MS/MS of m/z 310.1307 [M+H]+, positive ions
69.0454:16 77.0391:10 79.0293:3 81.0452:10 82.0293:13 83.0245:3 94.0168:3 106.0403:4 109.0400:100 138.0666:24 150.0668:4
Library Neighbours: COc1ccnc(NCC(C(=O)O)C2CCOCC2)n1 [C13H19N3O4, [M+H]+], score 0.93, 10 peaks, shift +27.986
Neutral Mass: 309.1226
Candidate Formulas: C16H15N5O2 (+2.7 ppm), C11H15F4N5O (+7.0 ppm), C11H13F2N9 (-9.0 ppm); 32 CHNOPSFCl formulas within 10 ppm
Formula: C16H15N5O2
Fragments: 138.0666 C6H8N3O+; 109.0400 C5H5N2O+; 81.0452 C4H5N2+; 77.0391 C6H5+; 69.0454 C3H5N2+
Smiles: COc1ccnc(N2CC(c3nc(-c4ccccc4)no3)C2)n1
Instrument: Bruker timsTOF Pro 2
Collision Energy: 60 eV
